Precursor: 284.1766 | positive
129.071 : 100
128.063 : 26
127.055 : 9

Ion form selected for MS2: [M+H]+
Exact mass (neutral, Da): 283.1685
Formulas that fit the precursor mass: C15H26NO2P (-2.8 ppm), C17H21N3O (+3.0 ppm), C7H19F2N9O (+4.5 ppm), C12H27FNO3P (-6.8 ppm); 14 CHNOPSFCl formulas within 10 ppm
Q: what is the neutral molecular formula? C17H21N3O
Candidate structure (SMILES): c12ccccc1C1CCC2N1Cc1noc(C(C)(C)C)n1
Instrument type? Bruker timsTOF Pro 2
Collision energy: 40 eV
CCS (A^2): 173.3
